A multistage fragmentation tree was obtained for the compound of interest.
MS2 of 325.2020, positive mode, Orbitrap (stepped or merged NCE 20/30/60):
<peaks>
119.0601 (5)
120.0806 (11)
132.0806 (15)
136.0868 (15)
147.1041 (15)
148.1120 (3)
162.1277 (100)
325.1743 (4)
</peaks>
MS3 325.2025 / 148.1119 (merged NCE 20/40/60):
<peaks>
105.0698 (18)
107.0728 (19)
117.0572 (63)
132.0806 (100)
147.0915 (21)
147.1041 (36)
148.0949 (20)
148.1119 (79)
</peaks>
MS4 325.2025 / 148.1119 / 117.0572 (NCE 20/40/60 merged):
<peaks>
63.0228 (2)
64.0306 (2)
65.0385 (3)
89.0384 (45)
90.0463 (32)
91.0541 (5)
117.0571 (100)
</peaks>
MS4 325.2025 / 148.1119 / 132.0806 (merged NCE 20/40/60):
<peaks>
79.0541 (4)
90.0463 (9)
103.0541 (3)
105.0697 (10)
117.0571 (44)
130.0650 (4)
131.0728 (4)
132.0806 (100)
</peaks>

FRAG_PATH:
C19H25N4O+, minus C9H11N3O gives C10H14N+, minus C2H7 gives C8H7N+
C19H25N4O+, minus C9H11N3O gives C10H14N+, minus CH4 gives C9H10N+
What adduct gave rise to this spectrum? [M+H]+
Neutral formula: C19H24N4O
2D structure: CCC(Nc1ccc(C)cc1C)C(=O)NN=Cc1cccc(C)n1
